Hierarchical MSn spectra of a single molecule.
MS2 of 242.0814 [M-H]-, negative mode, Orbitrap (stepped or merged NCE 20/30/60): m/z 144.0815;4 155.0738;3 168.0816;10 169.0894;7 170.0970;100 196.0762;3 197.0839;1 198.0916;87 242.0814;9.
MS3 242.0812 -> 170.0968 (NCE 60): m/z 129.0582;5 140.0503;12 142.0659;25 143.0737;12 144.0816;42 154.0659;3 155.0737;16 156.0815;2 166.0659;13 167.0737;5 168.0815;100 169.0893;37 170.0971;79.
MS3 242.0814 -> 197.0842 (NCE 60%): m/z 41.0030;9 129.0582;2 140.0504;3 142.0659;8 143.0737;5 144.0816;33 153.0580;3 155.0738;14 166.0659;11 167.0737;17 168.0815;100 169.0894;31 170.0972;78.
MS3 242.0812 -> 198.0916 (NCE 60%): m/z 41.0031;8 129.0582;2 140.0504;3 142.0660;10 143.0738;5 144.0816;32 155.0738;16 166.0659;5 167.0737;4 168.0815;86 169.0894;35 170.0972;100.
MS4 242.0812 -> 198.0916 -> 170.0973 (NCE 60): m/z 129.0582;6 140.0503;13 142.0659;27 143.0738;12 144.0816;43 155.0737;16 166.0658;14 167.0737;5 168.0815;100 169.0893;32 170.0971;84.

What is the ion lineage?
C14H12NO3- -(C2O3)-> C12H12N-
C14H12NO3- -(CHO2)-> C13H11NO-
C14H12NO3- -(CO2)-> C13H12NO- -(CO)-> C12H12N-
formula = C14H13NO3
smiles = c1c(C(=O)O)ccc(=O)n1-c1ccc(C)c(C)c1
